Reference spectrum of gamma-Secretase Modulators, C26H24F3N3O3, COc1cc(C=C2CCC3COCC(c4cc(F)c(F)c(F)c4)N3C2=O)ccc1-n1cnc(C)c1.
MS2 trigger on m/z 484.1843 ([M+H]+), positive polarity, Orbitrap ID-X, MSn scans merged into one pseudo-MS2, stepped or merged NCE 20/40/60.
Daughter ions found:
large: 213.102	225.102	183.092	254.129	115.054	212.095	187.087	227.118	103.054	188.095	102.046	253.134 | medium: 226.110	484.184	159.092	168.068	56.049	253.121	128.049	51.023
